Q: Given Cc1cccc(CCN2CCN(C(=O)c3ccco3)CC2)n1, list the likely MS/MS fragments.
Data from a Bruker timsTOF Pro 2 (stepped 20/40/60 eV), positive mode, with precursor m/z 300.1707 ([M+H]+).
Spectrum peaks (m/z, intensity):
mass	Intensity	ion
193.0980	100	C10H13N2O2+
95.0136	78	C5H3O2+
300.1715	31	C17H22N3O2+
138.0556	28	C7H8NO2+
164.0713	22	C9H10NO2+
98.0847	4	C5H10N2+
120.0814	2	C8H10N+
